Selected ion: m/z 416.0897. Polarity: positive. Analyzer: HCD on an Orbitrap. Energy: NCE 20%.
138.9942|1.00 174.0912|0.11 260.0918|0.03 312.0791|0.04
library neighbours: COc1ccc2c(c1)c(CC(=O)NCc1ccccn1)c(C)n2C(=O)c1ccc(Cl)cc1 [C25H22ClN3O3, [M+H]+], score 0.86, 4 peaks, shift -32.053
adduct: [M+H]+
candidate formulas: C17H14ClF4N5O (+0.3 ppm), C21H18ClNO6 (+0.4 ppm), C12H23Cl2F3N3O3P (+4.3 ppm); 115 CHNOPSFCl formulas within 5 ppm
formula: C21H18ClNO6
fragments: 312.0791 C18H15ClNO2+, 174.0912 C11H12NO+, 138.9942 C7H4ClO+
class: Benzoylindoles
name: acemetacin
smiles: COc1ccc2c(c1)c(CC(=O)OCC(=O)O)c(C)n2C(=O)c1ccc(Cl)cc1
